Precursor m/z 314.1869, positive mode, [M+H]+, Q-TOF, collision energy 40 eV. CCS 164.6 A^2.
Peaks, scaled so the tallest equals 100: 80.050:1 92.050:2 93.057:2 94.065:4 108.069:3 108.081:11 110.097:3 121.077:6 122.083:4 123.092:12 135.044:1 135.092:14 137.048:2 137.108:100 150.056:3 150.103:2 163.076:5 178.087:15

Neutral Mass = 313.1790
Precursor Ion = C18H24N3O2+
Fragments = 178.087 C10H12NO2+, 163.076 C10H11O2+, 137.108 C8H13N2+, 135.092 C8H11N2+, 123.092 C7H11N2+, 122.083 C7H10N2+, 121.077 C7H9N2+, 108.081 C7H10N+
Formula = C18H23N3O2
Rdbe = 9
Groups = secondary amine; benzene ring; pyridine
Smiles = c12c(CNCc3ccc(N(C)C)nc3)cccc1OCCCO2
